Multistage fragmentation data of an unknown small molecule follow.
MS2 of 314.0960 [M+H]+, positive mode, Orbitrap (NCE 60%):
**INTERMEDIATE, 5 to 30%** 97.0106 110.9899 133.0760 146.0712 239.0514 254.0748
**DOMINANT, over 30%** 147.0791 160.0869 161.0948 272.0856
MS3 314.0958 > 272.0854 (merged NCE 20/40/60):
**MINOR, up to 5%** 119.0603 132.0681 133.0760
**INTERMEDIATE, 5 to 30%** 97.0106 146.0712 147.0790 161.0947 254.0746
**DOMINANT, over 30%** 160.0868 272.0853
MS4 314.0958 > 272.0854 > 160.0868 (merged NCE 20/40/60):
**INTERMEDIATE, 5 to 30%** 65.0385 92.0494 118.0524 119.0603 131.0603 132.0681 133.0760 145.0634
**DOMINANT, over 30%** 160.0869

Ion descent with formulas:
C16H16N3O2S+ -(C2H2O)-> C14H14N3OS+ -(C5H4OS)-> C9H10N3+
1. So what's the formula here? C16H15N3O2S
2. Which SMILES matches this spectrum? CC(=O)N=c1n(C)c2ccccc2n1CC(=O)c1cccs1
